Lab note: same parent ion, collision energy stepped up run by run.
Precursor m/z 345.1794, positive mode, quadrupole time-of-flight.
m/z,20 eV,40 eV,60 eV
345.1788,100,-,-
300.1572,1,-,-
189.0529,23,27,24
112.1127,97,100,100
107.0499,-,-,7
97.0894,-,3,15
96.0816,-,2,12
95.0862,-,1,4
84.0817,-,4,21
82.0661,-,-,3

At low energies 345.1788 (C19H25N2O4+) dominates the spectrum; 112.1127 (C7H14N+) does so at high energies.
{"adduct": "[M+H-NH3]+", "formula": "C19H27N3O4", "smiles": "O=C(O)CN(C(C)=O)C1CCCN(C(=O)CCCc2ccccn2)CC1"}
